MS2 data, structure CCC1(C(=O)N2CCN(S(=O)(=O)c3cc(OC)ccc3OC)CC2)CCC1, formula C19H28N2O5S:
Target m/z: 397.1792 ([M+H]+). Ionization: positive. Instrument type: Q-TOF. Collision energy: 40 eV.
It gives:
above 30% of base peak:
83.0867; 287.1081
5-30%:
85.0772; 86.0849; 109.0659; 137.0602; 138.0680; 149.0384
